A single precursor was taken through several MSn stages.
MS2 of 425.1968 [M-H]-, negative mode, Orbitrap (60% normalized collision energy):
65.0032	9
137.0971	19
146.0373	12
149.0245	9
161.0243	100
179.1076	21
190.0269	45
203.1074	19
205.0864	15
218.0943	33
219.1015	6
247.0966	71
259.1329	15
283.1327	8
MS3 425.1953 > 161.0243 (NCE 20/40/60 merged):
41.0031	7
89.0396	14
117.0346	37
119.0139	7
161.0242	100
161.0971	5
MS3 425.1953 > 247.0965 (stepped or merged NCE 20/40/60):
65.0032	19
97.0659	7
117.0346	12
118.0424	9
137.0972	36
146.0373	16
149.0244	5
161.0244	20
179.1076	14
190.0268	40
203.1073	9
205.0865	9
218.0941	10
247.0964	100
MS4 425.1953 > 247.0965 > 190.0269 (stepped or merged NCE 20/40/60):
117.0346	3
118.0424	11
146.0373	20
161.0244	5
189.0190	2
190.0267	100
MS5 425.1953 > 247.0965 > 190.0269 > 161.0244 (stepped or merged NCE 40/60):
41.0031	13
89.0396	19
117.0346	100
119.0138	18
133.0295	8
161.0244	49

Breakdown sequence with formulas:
C25H29O6- -(C16H24O3)-> C9H5O3-
C25H29O6- -(C11H14O2)-> C14H15O4- -(C4H9)-> C10H6O4- -(CHO)-> C9H5O3-
Which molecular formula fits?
C25H30O6
Elucidated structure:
CCCCCc1cc2cc(O)cc(Oc3c(O)cc(O)cc3CCCCC)c2c(=O)o1
